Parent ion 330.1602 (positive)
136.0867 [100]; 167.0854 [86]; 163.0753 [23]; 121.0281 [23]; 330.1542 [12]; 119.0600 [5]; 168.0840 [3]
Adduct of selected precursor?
[M+H]+
Provide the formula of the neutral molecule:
C21H19N3O
Formula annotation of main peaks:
167.0854 C13H11+, 136.0867 C7H10N3+, 119.0600 C7H7N2+
SMILES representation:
CC(=NNC(=O)C(c1ccccc1)c1ccccc1)c1ccccn1
Instrument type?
Orbitrap ID-X
CE:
NCE 30
